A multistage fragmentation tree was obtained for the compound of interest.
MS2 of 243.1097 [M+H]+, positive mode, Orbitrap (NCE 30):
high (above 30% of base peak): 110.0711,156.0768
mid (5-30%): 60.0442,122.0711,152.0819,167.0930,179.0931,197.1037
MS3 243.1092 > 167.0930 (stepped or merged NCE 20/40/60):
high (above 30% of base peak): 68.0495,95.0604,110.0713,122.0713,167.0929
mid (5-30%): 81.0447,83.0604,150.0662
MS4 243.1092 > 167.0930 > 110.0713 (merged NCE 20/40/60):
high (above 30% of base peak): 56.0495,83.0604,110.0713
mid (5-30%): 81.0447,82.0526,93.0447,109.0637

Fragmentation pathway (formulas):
C9H15N4O4+ -(C2H4O3)-> C7H11N4O+ -(C2H3NO)-> C5H8N3+
{"formula": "C9H14N4O4", "smiles": "NC(CO)C(=O)NC(Cc1cnc[nH]1)C(=O)O", "name": "Ser-His"}
